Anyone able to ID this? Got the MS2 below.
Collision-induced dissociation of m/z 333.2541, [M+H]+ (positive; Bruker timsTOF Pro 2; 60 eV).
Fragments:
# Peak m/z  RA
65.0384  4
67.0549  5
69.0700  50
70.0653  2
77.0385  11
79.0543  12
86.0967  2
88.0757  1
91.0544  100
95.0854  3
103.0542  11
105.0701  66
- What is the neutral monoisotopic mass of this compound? 332.2464
- Best-matching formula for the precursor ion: C20H33N2O2+
- List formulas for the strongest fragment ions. 105.0701 C8H9+; 103.0542 C8H7+; 91.0544 C7H7+; 79.0543 C6H7+; 77.0385 C6H5+; 69.0700 C5H9+; 67.0549 C5H7+; 65.0384 C5H5+
- Are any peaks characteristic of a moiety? 91.0544 = benzyl/tropylium; 77.0385 = phenyl
- Formula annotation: C20H32N2O2
- Total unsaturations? 6
- Annotated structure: CC1CC(NC(=O)NC(Cc2ccccc2)C(C)(C)C)CC(C)O1
